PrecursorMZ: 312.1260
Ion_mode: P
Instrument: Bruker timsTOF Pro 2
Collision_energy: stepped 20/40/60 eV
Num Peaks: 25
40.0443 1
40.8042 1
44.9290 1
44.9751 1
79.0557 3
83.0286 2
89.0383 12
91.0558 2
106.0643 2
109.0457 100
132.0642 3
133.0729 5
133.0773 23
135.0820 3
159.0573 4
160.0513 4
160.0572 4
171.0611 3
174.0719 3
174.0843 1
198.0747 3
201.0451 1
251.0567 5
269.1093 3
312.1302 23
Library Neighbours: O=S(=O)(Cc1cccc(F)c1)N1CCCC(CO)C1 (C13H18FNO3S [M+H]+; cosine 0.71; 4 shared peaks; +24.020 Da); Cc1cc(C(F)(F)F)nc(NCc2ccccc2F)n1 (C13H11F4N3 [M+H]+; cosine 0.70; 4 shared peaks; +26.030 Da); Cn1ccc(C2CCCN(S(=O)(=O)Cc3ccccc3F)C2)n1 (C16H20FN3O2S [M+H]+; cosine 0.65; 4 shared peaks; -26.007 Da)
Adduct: [M+H]+
Neutral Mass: 311.1182
Formula: C16H14FN5O
Diagnostic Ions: 109.0457 = fluorobenzyl
Smiles: Cc1cc(C(=O)NCc2cccc(F)c2)ccc1-n1cnnn1
